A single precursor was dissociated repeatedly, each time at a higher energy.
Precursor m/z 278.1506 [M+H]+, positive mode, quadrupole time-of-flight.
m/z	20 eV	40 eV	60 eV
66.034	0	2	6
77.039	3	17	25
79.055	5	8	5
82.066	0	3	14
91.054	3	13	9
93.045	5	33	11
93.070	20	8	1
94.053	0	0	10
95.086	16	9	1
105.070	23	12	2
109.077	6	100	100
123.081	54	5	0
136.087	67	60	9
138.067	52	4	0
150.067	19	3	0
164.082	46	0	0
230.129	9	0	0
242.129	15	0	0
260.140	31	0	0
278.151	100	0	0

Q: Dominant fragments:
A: 260.140 C14H18N3O2+, 242.129 C14H16N3O+, 164.082 C8H10N3O+, 150.067 C7H8N3O+, 138.067 C6H8N3O+, 136.087 C7H10N3+, 123.081 C8H11O+, 105.070 C8H9+
Q: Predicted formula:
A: C14H19N3O3
Q: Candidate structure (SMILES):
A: Cc1cc(C(=O)NC2CC(O)C23CCOCC3)ncn1
